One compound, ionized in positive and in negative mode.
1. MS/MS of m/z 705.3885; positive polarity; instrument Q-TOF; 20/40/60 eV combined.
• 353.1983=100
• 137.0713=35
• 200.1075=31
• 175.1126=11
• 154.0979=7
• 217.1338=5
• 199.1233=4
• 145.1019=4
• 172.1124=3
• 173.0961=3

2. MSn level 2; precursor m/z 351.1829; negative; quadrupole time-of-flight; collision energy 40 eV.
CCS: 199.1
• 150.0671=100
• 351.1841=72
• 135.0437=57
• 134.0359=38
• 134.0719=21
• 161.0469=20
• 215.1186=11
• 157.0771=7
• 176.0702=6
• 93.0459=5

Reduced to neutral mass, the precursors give 352.1906 from 705.3885 as [2M+H]+, 352.1902 from 351.1829 as [M-H]-.
1. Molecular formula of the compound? C20H24N4O2
2. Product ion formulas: from the [M-H]- precursor, 215.1186 C13H15N2O-; 161.0469 C7H5N4O-; 157.0771 C10H9N2-; 93.0459 C5H5N2-
3. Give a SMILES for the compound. Cc1ccc(C2(c3noc(-c4cc(C(C)C)[nH]n4)n3)CCOCC2)cc1
4. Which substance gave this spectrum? 3-[4-(4-methylphenyl)oxan-4-yl]-5-[5-(propan-2-yl)-1H-pyrazol-3-yl]-1,2,4-oxadiazole
